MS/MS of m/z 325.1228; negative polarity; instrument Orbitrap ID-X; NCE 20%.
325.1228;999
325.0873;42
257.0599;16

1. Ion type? [M-H]-
2. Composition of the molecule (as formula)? C15H22N2O4S
3. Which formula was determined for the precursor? C15H21N2O4S-
4. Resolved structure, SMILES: O=S(=O)(NC(C)(C)C)c1ccc(NC(=O)C2CCCO2)cc1
